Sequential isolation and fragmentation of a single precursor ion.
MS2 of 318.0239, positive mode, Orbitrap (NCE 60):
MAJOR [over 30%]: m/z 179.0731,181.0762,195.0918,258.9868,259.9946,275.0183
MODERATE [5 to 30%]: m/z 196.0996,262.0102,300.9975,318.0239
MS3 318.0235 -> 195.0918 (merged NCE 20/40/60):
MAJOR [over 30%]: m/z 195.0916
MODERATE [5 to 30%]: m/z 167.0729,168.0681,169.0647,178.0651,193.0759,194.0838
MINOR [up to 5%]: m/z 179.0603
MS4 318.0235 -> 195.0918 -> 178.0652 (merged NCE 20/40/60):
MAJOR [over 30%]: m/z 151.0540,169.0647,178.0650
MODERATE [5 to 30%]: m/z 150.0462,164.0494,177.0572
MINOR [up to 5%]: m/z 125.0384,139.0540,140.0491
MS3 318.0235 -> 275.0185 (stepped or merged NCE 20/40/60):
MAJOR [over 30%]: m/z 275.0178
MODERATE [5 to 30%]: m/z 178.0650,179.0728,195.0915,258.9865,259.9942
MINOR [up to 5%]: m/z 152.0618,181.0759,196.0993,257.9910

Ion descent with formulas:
C14H13BrN3O+ -(CH2BrNO)-> C13H11N2+ -(H3N)-> C13H8N+
C14H13BrN3O+ -(CHNO)-> C13H12BrN2+
Adduct: [M+H]+
Formula: C14H12BrN3O
Smiles: Nc1ncc(Br)cc1-c1ccc2c(c1)CCNC2=O
Name: 6-(2-amino-5-bromopyridin-3-yl)-3,4-dihydroisoquinolin-1(2H)-one
